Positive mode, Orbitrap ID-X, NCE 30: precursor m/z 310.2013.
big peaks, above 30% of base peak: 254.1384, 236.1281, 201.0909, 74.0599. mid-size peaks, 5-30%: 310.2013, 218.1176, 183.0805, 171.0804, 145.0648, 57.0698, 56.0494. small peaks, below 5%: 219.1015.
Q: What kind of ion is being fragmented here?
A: [M+H]+
Q: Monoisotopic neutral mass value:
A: 309.1940
Q: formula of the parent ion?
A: C17H28NO4+
Q: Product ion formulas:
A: 254.1384 C13H20NO4+; 236.1281 C13H18NO3+; 201.0909 C13H13O2+
Q: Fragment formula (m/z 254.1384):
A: C13H20NO4+
Q: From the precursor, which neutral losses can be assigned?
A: C4H8 (butene) to 254.1384
Q: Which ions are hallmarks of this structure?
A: 57.0698 = butyl cation
Q: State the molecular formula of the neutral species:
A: C17H27NO4
Q: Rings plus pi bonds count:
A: 5
Q: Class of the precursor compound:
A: Tetralins
Q: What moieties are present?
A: alcohol; secondary amine; benzene ring
Q: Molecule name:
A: nadolol
Q: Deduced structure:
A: CC(C)(C)NCC(O)COc1cccc2c1CC(O)C(O)C2
